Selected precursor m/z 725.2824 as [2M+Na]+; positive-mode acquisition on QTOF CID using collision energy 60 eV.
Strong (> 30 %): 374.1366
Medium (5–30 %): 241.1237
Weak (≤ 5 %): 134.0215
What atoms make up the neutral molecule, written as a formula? C21H21NO4. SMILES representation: COc1ccc(CC(NC(=O)c2ccoc2)c2ccc(OC)cc2)cc1.
